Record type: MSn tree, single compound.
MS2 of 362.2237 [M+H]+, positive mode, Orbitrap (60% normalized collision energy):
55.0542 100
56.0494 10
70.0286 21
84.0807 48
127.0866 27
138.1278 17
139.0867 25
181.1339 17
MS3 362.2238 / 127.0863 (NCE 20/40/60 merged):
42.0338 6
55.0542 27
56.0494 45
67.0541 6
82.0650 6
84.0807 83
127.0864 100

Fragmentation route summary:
C20H29FN3O2+, minus C14H18FNO gives C6H11N2O+
1. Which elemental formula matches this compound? C20H28FN3O2
2. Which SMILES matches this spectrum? C1CN(CC2CC2)CCC1NC(=O)N1CCOC(c2cccc(F)c2)C1
